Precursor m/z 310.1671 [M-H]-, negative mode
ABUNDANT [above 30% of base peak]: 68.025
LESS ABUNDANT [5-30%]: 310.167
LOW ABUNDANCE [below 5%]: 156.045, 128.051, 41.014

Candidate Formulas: C17H21N5O (-0.8 ppm), C17H29NS2 (+0.8 ppm), C9H23ClFN9 (-1.7 ppm), C16H25NO5 (+3.5 ppm), C14H27F2NO2S (+4.2 ppm); 10 CHNOPSFCl formulas within 5 ppm
Formula: C17H21N5O
Fragments: 156.045 C10H6NO-, 68.025 C2H2N3-
Groups: amide; benzene ring; indole
Smiles: CC(C)C(Cn1ccnn1)NC(=O)Cn1ccc2ccccc21
Instrument: Orbitrap ID-X, MSn scans merged into one pseudo-MS2
Collision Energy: NCE 20/30/40/60 merged
